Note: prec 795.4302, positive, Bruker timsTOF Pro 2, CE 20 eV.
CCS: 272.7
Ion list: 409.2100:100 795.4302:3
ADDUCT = [2M+Na]+
FORMULA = C22H30N2O4
FRAGMENTS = 409.2100 C22H30N2NaO4+
